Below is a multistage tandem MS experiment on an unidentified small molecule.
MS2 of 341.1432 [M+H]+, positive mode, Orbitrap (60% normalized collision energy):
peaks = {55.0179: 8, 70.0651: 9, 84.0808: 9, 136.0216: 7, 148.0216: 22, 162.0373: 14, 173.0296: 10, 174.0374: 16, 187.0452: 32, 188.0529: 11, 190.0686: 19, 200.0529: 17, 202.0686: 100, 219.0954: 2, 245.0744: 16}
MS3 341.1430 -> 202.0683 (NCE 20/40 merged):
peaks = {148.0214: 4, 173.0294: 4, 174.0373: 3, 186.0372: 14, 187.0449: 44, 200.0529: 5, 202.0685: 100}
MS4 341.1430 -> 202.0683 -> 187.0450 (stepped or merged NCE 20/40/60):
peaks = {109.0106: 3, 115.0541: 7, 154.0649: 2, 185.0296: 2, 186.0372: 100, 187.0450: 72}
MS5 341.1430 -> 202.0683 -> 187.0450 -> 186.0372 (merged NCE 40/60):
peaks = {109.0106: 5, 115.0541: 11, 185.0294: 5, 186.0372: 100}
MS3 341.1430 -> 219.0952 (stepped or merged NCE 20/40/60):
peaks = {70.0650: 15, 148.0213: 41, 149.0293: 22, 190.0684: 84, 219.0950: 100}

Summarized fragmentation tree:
C18H21N4OS+ -(C6H9N3O)-> C12H12NS+ -(CH3)-> C11H9NS+ -(H)-> C11H8NS+
C18H21N4OS+ -(C6H6N2O)-> C12H15N2S+
{"formula": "C18H20N4OS", "smiles": "O=C(CCn1ccnc1)N1CCCC(c2nc3ccccc3s2)C1"}
